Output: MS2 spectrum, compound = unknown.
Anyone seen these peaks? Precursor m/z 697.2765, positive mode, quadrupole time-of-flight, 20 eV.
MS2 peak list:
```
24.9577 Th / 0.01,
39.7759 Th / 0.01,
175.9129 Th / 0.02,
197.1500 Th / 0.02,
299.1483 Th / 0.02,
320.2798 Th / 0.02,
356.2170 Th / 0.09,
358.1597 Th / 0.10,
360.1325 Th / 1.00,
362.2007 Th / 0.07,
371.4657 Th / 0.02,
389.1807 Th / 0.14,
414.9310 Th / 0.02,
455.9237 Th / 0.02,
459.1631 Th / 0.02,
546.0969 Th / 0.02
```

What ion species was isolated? [2M+Na]+. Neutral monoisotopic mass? 337.1426. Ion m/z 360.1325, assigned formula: C19H19N3NaO3+. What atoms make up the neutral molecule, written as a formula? C19H19N3O3. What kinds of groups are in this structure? amide, imide, benzene ring, pyridine. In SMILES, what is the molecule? O=C(CCN1C(=O)CCC1=O)NC(c1ccccc1)c1ccccn1.
